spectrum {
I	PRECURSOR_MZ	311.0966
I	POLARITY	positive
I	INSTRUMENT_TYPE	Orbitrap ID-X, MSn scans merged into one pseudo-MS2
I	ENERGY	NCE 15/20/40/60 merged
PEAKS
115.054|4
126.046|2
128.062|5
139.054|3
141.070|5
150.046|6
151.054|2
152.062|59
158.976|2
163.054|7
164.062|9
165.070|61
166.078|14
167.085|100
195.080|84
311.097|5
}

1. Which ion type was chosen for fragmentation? [M+H]+
2. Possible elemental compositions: C16H20ClO2P (+1.2 ppm), C16H14N4OS (+1.6 ppm), C11H18O10 (-2.2 ppm), C14H21Cl2FO2 (-3.0 ppm), C13H12F6N2 (-3.7 ppm); 29 CHNOPSFCl formulas within 5 ppm
3. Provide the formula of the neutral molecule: C16H14N4OS
4. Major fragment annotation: 195.080 C14H11O+, 167.085 C13H11+, 166.078 C13H10+, 165.070 C13H9+
5. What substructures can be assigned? ketone; thioether; benzene ring
6. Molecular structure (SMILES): Cn1nnnc1SC(C(=O)c1ccccc1)c1ccccc1
